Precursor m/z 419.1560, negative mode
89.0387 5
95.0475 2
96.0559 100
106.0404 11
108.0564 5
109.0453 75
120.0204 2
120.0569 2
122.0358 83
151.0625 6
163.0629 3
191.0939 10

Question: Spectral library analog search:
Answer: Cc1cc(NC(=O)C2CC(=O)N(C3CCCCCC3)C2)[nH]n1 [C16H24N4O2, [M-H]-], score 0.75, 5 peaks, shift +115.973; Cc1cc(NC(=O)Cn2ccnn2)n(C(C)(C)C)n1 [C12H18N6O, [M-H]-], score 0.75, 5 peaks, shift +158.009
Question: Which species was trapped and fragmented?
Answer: [M-H]-
Question: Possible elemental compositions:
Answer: C20H25FN4O3S (+0.3 ppm), C14H26FN8O2PS (+2.8 ppm), C18H27F6O2P (-4.8 ppm), C20H34ClO3PS (-5.2 ppm), C14H25ClF4N6O2 (-7.3 ppm); 178 CHNOPSFCl formulas within 10 ppm
Question: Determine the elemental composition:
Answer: C20H25FN4O3S
Question: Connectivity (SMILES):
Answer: Cc1cc(NC(=O)CN(Cc2cccc(F)c2)C2CC2)n(C2CCS(=O)(=O)C2)n1
Question: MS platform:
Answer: Bruker timsTOF Pro 2
Question: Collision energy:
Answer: 60 eV
Question: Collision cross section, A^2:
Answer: 204.1
